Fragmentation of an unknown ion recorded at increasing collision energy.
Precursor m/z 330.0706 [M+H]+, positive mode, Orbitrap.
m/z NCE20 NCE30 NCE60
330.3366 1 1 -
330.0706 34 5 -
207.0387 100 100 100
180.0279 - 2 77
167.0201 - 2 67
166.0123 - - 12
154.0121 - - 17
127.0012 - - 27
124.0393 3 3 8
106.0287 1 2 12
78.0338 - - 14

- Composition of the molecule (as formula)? C16H12FN3O2S
- SMILES: O=C(OC1CN(c2nc3ccc(F)cc3s2)C1)c1cccnc1
